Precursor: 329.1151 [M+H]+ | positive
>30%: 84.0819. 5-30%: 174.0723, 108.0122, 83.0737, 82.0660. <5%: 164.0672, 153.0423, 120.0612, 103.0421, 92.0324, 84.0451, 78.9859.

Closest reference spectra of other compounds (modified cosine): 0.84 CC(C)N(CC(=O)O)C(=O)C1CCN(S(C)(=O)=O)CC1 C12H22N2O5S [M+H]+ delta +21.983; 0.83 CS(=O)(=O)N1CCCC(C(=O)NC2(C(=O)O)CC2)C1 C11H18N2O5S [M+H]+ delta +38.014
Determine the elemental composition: C12H19F3N2O3S
2D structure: CS(=O)(=O)N1CCC(C(=O)NC2(C(F)(F)F)CCC2)CC1
MS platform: Bruker timsTOF Pro 2
Energy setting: 60 eV
CCS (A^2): 166.4
